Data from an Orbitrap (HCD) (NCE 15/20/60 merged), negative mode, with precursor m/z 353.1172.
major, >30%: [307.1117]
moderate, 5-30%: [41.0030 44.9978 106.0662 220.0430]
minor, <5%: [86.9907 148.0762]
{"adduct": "[M+HCOO]-", "candidate_formulas": "C13H22F2N2S2 (-0.8 ppm), C15H20N2O3S (-1.5 ppm), C15H18ClFN4 (-4.6 ppm); 21 CHNOPSFCl formulas within 5 ppm", "formula": "C15H20N2O3S", "rdbe": "7", "name": "N-(4-methylphenyl)-2-{[2-(4-morpholinyl)-2-oxoethyl]sulfanyl}acetamide", "smiles": "Cc1ccc(NC(=O)CSCC(=O)N2CCOCC2)cc1"}
